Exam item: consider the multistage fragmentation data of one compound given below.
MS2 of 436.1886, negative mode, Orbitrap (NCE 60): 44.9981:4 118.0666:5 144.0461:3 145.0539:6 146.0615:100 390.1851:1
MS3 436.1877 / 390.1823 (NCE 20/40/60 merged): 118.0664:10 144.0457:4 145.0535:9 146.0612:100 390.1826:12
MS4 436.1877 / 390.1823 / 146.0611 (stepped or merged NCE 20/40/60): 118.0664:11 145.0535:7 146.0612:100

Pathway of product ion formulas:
C24H26N3O5-, minus CH2O2 gives C23H24N3O3-, minus C14H16N2O2 gives C9H8NO-
PRECURSOR_TYPE: [M+HCOO]-. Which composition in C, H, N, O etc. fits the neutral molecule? C23H25N3O3. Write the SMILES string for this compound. Cc1ccc(C(=O)N2CCC(NC(=O)Cc3ccc4c(c3)NC(=O)C4)CC2)cc1.
